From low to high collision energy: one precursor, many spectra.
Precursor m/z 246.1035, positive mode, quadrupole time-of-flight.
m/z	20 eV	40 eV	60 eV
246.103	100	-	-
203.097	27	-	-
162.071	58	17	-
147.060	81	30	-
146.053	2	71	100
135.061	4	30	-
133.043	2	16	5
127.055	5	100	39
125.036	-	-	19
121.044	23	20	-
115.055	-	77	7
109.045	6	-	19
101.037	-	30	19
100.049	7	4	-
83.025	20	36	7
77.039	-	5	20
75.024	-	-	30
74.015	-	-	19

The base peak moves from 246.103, C13H13FN3O+, at the lowest energy to 146.053, C10H7F+, at the highest.
{"adduct": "[M+H-H2O]+", "fragments": "162.071 C10H9FN+; 147.060 C10H8F+; 146.053 C10H7F+; 135.061 C9H8F+; 133.043 C9H6F+; 127.055 C10H7+; 121.044 C8H6F+; 109.045 C7H6F+", "formula": "C13H14FN3O2", "smiles": "Cc1nnc(N2CC(O)CC2c2ccc(F)cc2)o1"}
